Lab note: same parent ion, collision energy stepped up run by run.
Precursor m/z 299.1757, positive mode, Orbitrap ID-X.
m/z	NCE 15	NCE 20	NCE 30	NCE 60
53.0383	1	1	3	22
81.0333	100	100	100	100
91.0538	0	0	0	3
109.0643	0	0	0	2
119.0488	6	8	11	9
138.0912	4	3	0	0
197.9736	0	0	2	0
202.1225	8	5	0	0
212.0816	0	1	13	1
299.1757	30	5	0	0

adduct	[M+H]+
formula	C18H22N2O2
smiles	Cc1ccc(C(=O)N2CCC(NCc3ccco3)CC2)cc1
